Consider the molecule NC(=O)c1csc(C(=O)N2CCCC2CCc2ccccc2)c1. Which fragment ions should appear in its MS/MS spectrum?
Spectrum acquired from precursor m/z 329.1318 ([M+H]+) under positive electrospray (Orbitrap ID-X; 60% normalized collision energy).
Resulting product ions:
(153.996 100)
(91.054 53)
(110.990 17)
(117.070 15)
(135.985 12)
(70.028 8)
(126.001 4)
(120.008 4)
(95.013 4)
(115.054 3)
(86.990 3)
(85.010 3)
(98.006 2)
(82.995 2)
(65.038 2)
